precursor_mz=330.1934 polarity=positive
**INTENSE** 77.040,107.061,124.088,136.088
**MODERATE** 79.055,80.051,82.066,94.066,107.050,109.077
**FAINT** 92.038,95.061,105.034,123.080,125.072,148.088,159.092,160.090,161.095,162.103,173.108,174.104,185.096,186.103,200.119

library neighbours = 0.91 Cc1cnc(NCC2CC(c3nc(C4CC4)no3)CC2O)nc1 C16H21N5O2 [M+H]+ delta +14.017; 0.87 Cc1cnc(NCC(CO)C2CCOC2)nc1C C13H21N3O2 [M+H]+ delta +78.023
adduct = [M+H]+
candidate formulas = C17H23N5O2 (+2.9 ppm), C14H27ClF3N3 (+4.7 ppm), C9H28ClN9S (-4.8 ppm), C14H27N5O2S (-7.4 ppm), C12H21F2N9 (-8.1 ppm); 25 CHNOPSFCl formulas within 10 ppm
formula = C17H23N5O2
fragments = 136.088 C7H10N3+; 124.088 C6H10N3+; 107.061 C6H7N2+; 80.051 C5H6N+; 77.040 C6H5+
rdbe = 9
groups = alcohol; pyrimidine
smiles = o1nc(C2CC2)nc1C1CC(O)C(CNc2ncc(C)c(C)n2)C1
instrument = Bruker timsTOF Pro 2
collision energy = 60 eV
ccs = 188.1
